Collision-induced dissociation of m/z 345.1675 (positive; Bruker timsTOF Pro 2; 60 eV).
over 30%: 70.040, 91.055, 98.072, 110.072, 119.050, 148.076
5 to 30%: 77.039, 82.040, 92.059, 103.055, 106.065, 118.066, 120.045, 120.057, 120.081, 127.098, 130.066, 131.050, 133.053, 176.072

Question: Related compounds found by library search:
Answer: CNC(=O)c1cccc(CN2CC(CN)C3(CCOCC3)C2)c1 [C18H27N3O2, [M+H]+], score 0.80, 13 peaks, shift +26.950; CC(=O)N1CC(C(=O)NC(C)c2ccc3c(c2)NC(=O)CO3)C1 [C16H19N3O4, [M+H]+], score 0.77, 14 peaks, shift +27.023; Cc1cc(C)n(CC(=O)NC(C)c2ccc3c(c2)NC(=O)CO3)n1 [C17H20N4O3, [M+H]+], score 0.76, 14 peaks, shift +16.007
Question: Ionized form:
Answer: [M+H]+
Question: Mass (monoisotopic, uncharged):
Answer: 344.1597
Question: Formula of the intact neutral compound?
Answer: C16H20N6O3
Question: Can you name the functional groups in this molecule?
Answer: lactam, urea, benzene ring
Question: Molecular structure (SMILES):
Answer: C1(=O)COc2ccc(C(C)NC(=O)NCc3nncn3CC)cc2N1
